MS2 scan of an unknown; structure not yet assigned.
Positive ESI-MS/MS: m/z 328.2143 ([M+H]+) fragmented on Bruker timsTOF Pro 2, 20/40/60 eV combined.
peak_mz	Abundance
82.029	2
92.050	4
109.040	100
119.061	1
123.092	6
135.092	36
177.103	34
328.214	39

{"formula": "C18H25N5O", "rdbe": "9", "groups": "amide; aniline nitrogen; pyridine; pyrazole", "smiles": "Cc1c(C(=O)NCc2ncccc2N(C)C)cnn1C1CCCC1"}
